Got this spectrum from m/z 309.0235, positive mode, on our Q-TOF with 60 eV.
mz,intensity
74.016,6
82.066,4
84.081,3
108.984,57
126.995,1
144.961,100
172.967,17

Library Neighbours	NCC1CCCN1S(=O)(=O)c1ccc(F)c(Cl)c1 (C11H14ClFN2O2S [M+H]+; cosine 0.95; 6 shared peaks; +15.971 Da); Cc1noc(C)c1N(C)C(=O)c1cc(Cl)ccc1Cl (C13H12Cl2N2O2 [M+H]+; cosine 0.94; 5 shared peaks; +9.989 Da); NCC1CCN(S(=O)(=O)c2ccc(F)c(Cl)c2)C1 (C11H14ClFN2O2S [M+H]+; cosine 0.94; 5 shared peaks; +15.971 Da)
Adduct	[M+H]+
Formula	C11H14Cl2N2O2S
Rdbe	5
Groups	primary amine; sulfonamide; benzene ring; pyrrolidine; aryl chloride
Smiles	NCC1CCCN1S(=O)(=O)c1cc(Cl)cc(Cl)c1
